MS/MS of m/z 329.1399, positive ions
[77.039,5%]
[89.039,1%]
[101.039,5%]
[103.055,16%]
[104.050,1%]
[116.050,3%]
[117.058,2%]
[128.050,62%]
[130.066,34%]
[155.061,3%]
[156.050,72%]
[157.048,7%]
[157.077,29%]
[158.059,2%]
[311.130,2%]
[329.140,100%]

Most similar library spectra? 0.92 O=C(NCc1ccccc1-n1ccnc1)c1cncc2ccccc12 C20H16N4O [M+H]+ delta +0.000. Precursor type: [M+H]+. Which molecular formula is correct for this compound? C20H16N4O. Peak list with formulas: 157.077 C10H9N2+; 130.066 C9H8N+; 128.050 C9H6N+; 116.050 C8H6N+; 77.039 C6H5+. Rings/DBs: 15. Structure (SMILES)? O=C(NCc1ccccc1-n1ccnc1)c1cccc2ncccc12. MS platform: Bruker timsTOF Pro 2. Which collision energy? stepped 20/40/60 eV. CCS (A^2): 181.9.
